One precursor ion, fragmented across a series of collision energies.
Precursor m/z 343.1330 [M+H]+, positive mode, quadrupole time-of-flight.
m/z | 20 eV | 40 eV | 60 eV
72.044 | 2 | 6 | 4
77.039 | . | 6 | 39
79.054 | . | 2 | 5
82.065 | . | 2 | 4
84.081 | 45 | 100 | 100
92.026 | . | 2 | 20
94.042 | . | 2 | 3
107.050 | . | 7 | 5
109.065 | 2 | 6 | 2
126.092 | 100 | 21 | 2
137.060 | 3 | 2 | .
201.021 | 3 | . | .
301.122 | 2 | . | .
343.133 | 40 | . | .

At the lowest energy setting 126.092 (C7H12NO+) is the base peak; at the highest, 84.081 (C5H10N+) is.
fragments	126.092 C7H12NO+; 92.026 C6H4O+; 84.081 C5H10N+; 77.039 C6H5+
formula	C15H22N2O5S
smiles	COc1ccc(OC)c(S(=O)(=O)NC2CCN(C(C)=O)CC2)c1
